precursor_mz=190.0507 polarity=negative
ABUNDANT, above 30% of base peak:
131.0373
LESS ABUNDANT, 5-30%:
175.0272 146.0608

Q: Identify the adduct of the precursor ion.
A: [M-H]-
Q: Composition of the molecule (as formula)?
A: C10H9NO3
Q: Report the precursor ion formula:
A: C10H8NO3-
Q: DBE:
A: 7
Q: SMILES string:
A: OC(=O)c1c[nH]c2ccc(OC)cc12
Q: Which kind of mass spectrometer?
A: Orbitrap ID-X
Q: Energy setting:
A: 30% (normalized)
